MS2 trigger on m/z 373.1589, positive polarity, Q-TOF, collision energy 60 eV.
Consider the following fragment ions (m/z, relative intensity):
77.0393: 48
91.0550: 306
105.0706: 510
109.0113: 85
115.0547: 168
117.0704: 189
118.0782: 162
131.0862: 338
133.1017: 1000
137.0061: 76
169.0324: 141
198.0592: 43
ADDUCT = [M+H]+
CANDIDATE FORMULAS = C20H24N2O3S (+2.3 ppm), C14H26F2N2O5S (-3.8 ppm), C11H24N4O10 (+6.4 ppm), C20H27ClF2S (+7.0 ppm), C12H22F6N2O4 (+8.7 ppm); 94 CHNOPSFCl formulas within 10 ppm
FORMULA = C20H24N2O3S
DIAGNOSTIC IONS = 91.0550 = benzyl/tropylium, 77.0393 = phenyl
GROUPS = sulfone; urea; benzene ring
SMILES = C1CS(=O)(=O)c2ccccc2CN1C(=O)NC(C)c1cccc(C)c1C
